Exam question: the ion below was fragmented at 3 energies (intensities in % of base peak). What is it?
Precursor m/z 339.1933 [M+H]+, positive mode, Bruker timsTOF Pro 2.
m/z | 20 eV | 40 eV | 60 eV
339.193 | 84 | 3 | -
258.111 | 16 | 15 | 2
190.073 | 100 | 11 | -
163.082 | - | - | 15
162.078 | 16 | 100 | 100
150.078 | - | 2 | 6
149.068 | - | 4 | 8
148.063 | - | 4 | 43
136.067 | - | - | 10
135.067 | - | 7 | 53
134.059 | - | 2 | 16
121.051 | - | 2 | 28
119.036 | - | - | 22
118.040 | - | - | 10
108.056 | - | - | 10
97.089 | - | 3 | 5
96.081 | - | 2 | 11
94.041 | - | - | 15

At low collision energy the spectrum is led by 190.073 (C8H8N5O+); at high energy, 162.078 (C7H8N5+) takes over.
fragments: 190.073 C8H8N5O+, 162.078 C7H8N5+, 148.063 C6H6N5+, 121.051 C5H5N4+, 119.036 C5H3N4+, 96.081 C6H10N+
formula: C18H22N6O
name: 2-[methyl(7H-purin-6-yl)amino]-N-(2-phenylbutyl)acetamide
smiles: CCC(CNC(=O)CN(C)c1ncnc2nc[nH]c12)c1ccccc1
